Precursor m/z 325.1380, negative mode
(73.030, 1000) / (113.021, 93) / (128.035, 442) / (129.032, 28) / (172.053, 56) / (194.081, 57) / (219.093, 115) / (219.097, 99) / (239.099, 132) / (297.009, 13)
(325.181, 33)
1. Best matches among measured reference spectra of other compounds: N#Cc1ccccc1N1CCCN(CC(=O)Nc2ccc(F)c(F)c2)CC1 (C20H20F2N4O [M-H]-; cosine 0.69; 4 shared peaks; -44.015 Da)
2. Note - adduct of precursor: [M-H]-
3. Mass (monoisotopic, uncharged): 326.1442
4. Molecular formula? C16H20F2N2O3
5. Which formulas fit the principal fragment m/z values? 194.081 C10H12NO3-, 128.035 C5H6NO3-, 113.021 C6H3F2-, 73.030 C3H5O2-
6. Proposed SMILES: CC(CNC(=O)N1CCC(c2cccc(F)c2F)CC1)C(=O)O
7. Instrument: Bruker timsTOF Pro 2
8. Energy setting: 40 eV
